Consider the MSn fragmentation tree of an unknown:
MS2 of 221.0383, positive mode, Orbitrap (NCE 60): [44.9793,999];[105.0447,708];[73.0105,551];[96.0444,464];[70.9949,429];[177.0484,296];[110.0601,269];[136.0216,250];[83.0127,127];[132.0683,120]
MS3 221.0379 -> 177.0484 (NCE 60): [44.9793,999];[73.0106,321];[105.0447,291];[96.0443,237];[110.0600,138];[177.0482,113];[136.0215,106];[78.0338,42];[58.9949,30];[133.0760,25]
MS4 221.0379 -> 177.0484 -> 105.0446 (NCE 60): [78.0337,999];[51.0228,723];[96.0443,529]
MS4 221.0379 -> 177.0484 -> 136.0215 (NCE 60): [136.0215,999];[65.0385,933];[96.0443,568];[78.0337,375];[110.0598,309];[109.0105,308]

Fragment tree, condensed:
C10H9N2O2S+ -(CO2)-> C9H9N2S+ -(C2H3N)-> C7H6NS+
{"adduct": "[M+H]+", "formula": "C10H8N2O2S", "smiles": "Cc1nc(-c2ccccn2)sc1C(=O)O"}
